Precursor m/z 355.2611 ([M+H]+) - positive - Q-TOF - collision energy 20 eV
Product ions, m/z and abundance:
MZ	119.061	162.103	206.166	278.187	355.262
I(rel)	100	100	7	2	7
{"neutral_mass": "354.2532", "precursor_ion": "C20H31N6+", "fragments": "206.166 C12H20N3+, 162.103 C9H12N3+, 119.061 C7H7N2+", "formula": "C20H30N6", "rdbe": "9", "groups": "tertiary amine, nitrile, piperidine, pyrazole", "smiles": "CCN1CCCC(CN(C)Cc2cc(C#N)n(C)c2)C1c1cnn(C)c1"}
